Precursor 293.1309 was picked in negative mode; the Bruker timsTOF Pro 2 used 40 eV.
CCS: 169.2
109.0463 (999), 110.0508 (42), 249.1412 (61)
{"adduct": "[M-H]-", "formula": "C15H19FN2O3", "fragments": "249.1412 C14H18FN2O-, 109.0463 C7H6F-", "neutral_losses": "CO2 (carbon dioxide) to 249.1412", "smiles": "Cc1cc(C(=O)N2CCCN(CC(=O)O)CC2)ccc1F"}
